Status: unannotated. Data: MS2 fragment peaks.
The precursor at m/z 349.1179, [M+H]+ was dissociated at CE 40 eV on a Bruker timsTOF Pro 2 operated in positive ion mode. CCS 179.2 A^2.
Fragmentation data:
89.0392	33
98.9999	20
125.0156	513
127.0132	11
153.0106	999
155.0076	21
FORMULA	C15H17ClN6O2
SMILES	Cc1cc(Cl)ccc1C(=O)N1CCN(C(=O)Cn2cnnn2)CC1
